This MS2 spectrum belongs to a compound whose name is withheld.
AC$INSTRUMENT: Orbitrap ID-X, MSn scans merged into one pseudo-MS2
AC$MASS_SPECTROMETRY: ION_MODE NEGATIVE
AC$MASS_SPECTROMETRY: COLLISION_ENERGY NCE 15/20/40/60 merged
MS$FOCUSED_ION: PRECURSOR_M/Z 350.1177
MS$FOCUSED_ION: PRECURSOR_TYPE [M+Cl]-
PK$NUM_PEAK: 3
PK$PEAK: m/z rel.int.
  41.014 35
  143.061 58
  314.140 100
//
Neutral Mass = 315.1484
Precursor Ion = C19H17ClN5-
Fragments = 314.140 C19H16N5-, 143.061 C9H7N2-, 41.014 CHN2-
Formula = C19H17N5
Rdbe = 14
Groups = aniline nitrogen, nitrile, guanidine, benzene ring, pyridine
Smiles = CC(N=C(NC#N)Nc1cccc2ncccc12)c1ccccc1
